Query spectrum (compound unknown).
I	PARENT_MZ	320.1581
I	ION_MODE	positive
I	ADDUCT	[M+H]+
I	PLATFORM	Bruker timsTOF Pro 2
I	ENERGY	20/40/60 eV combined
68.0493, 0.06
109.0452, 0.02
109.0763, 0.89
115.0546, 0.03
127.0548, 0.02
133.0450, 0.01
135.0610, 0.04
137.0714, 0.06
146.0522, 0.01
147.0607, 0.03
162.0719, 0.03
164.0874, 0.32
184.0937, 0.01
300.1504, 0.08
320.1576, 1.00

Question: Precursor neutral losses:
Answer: FH (hydrogen fluoride) to 300.1504
Question: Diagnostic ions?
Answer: 109.0452 = fluorobenzyl
Question: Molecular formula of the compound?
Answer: C17H19F2N3O
Question: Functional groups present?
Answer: amide, benzene ring, pyrrolidine, pyrazole, aryl fluoride
Question: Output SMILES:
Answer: Cc1n[nH]c(C)c1CC(=O)N1CCC(F)(c2ccccc2F)C1
